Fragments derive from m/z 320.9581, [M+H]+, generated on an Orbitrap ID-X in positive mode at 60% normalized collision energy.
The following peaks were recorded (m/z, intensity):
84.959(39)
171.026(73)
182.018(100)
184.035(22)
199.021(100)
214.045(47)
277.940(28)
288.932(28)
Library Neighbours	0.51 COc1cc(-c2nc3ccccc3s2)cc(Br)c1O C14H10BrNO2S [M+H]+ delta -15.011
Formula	C14H9BrO2S
Fragments	288.932 C13H6BrOS+, 277.940 C12H7BrOS+, 214.045 C13H10OS+, 199.021 C12H7OS+, 182.018 C12H6S+
Rdbe	10
Smiles	COc1cc2ccccc2c(=O)c2cc(Br)sc12
Name	2-Bromo-10-methoxy-1-thiabenzo[f]azulen-4-one
